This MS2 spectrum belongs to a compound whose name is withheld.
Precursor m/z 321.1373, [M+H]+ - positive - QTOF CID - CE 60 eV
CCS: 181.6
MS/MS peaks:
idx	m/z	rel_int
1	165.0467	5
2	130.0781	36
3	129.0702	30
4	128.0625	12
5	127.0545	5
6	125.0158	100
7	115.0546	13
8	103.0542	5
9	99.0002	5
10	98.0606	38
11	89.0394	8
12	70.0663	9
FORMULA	C17H21ClN2O2
GROUPS	amide; lactam; benzene ring; aryl chloride
SMILES	O=C1CCCC(CC(=O)N2CC(Cc3ccccc3Cl)C2)N1
